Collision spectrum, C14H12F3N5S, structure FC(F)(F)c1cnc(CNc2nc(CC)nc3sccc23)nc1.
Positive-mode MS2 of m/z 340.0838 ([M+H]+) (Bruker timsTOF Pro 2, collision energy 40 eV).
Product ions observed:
124.010	24
137.018	6	C6H5N2S+
149.033	6	C5H4F3N2+
162.041	10	C6H5F3N2+
165.049	24	C8H9N2S+
176.043	7	C6H5F3N3+
178.045	5
179.052	6
192.060	11	C9H10N3S+
258.032	6
268.016	6
285.043	9
300.072	6	C14H11FN5S+
323.058	14	C14H10F3N4S+
325.061	5	C13H10F3N5S+
340.084	100	C14H13F3N5S+
Ion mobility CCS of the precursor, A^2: 176.9
